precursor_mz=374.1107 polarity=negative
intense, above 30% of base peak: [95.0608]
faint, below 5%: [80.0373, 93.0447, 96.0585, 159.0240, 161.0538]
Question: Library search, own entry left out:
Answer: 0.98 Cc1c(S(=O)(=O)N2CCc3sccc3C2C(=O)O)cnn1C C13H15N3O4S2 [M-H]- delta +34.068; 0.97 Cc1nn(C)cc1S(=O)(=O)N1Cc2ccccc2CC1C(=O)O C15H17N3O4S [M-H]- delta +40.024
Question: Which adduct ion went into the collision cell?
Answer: [M-H]-
Question: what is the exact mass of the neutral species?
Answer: 375.1165
Question: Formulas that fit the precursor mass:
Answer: C25H14FN3 (+2.1 ppm), C17H18FN5O2S (+3.9 ppm), C20H20F2NO2P (-5.3 ppm); 106 CHNOPSFCl formulas within 10 ppm
Question: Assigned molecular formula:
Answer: C17H18FN5O2S
Question: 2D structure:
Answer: C1CC1c1[nH]nc(-c2cccc(F)c2)c1NS(=O)(=O)c1cnn(CC)c1
Question: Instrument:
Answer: Bruker timsTOF Pro 2
Question: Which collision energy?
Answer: 60 eV
Question: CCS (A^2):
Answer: 193.8
